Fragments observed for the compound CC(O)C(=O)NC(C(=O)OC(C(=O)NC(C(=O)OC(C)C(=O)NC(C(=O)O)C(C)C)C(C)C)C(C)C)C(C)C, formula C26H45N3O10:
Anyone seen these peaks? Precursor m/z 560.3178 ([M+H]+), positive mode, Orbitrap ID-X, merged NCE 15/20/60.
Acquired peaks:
72.080 100
144.102 75
343.223 57
371.218 45
514.312 12
172.133 10
172.097 9
55.054 8
